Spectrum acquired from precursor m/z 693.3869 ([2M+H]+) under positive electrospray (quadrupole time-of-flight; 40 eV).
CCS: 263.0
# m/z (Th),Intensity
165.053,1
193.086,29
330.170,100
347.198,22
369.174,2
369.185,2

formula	C19H26N2O4
groups	amide; benzene ring
smiles	CCOc1ccc(C(=O)NC2C3CCC(C3)C2C(N)=O)cc1OCC
